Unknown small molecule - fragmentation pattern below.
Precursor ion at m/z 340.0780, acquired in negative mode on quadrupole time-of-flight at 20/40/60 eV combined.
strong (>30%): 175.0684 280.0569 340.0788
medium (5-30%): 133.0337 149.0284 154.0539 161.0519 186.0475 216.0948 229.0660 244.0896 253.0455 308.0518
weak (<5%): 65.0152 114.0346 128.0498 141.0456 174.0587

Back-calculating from [M-H]-, 340.0780 + 1.0073 yields a neutral mass of 341.0853 Da.
Mass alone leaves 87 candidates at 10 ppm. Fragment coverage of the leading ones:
C16H20ClNO3S +0.1 ppm, 98%
C13H14F2N5O2P -0.1 ppm, 100%
C15H20NO4PS +0.6 ppm, 100%
C14H16FN3O4S +2.1 ppm, 100%
C10H21ClN5O2PS +3.1 ppm, 98%
No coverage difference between C14H16FN3O4S and C13H14F2N5O2P was observed; formula = C14H16FN3O4S (+2.1 ppm, RDBE 8).
Which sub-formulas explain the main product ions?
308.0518 C13H11FN3O3S-, loss of methanol (CH4O)
280.0569 C12H11FN3O2S-, loss of C2H4O2
253.0455 C11H10FN2O2S-, loss of C3H5NO2
161.0519 C9H6FN2-, loss of C5H9NO4S
154.0539 C4H12NO3S-, loss of C10H3FN2O
All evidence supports C14H16FN3O4S with the connectivity COC(=O)C(C)(C)NS(=O)(=O)c1ccc(-n2cccn2)c(F)c1.
